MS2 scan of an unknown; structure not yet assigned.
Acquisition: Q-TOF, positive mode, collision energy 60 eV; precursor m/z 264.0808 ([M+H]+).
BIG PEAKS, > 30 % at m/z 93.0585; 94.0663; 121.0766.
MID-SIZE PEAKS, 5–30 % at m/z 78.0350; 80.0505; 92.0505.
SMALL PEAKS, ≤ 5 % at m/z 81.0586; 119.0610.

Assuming [M+H]+, subtracting the adduct gives 264.0808 - 1.0073 = 263.0735 Da for the neutral.
formula_candidates=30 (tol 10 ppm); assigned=C12H13N3O2S; error=+2.6 ppm; rdbe=8
What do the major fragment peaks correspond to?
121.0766 C7H9N2+, loss of C5H5NO2S
94.0663 C6H8N+, loss of C6H6N2O2S
93.0585 C6H7N+, loss of C6H7N2O2S
92.0505 C6H6N+, loss of C6H8N2O2S
80.0505 C5H6N+, loss of C7H8N2O2S
78.0350 C5H4N+, loss of C7H10N2O2S
Possible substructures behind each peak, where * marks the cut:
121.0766 *N(C)c1cccc(C)n1
94.0663 *c1cccc(C)n1
93.0585 *c1cccc(C)n1
92.0505 *c1cccc(C)n1
Answer: C12H13N3O2S, Cc1cccc(N(C)S(=O)(=O)c2cccnc2)n1
